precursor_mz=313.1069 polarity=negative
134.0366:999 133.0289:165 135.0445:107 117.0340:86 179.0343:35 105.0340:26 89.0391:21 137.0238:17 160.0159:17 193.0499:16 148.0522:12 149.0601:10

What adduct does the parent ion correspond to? [M-H]-. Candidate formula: C18H18O5. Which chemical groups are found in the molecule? ester; phenol; methoxy; benzene ring. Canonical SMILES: COc1cc(C=CC(=O)OCCc2ccc(O)cc2)ccc1O. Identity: p-Hydroxyphenethyl trans-ferulate. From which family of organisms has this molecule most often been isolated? Apiaceae. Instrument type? Orbitrap ID-X. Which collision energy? 60% (normalized).
